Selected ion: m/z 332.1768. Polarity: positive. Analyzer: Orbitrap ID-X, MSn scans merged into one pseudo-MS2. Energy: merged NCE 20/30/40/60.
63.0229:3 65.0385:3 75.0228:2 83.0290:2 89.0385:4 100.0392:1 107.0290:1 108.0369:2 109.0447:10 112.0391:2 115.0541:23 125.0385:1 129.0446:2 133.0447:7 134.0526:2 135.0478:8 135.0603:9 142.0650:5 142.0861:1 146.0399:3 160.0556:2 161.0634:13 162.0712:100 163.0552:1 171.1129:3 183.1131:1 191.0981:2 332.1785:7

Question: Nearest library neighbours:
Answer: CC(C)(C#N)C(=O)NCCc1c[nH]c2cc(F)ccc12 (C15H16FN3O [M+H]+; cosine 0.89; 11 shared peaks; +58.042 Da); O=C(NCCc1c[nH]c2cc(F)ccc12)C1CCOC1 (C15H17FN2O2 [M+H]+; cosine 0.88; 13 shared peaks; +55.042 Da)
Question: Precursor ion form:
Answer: [M+H]+
Question: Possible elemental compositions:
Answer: C18H22FN3O2 (-0.2 ppm), C8H20F3N9O2 (+1.0 ppm), C19H26NO2P (-1.8 ppm), C13H25F4N3S (-3.0 ppm); 16 CHNOPSFCl formulas within 5 ppm
Question: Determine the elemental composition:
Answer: C18H22FN3O2
Question: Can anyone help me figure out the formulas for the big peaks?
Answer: 162.0712 C10H9FN+, 161.0634 C10H8FN+, 135.0478 C8H6FN+, 115.0541 C9H7+, 109.0447 C7H6F+
Question: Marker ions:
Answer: 109.0447 = fluorobenzyl
Question: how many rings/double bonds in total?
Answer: 9
Question: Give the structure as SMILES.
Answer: CC(C)NC(=O)C1CC(=O)N(CCc2c[nH]c3ccc(F)cc23)C1
Question: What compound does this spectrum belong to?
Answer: 1-[2-(5-fluoro-1H-indol-3-yl)ethyl]-5-oxo-N-(propan-2-yl)pyrrolidine-3-carboxamide
